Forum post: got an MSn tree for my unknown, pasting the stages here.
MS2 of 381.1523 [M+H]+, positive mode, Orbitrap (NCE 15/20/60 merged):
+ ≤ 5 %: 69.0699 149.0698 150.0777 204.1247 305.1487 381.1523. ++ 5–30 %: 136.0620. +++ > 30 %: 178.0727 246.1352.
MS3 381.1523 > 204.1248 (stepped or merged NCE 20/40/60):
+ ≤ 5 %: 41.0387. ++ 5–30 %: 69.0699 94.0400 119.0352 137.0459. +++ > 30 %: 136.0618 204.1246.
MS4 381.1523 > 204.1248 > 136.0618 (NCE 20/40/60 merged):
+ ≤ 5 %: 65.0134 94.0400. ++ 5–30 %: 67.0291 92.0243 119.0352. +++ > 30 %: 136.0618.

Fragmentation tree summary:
C15H21N6O6+ -(C5H7NO6)-> C10H14N5+ -(C5H8)-> C5H6N5+
Identify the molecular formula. C15H20N6O6. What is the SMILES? c12ncn(C3OC(CO[N+](=O)[O-])C(O)C3O)c1ncnc2NC1CCCC1. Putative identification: Trabodenoson.
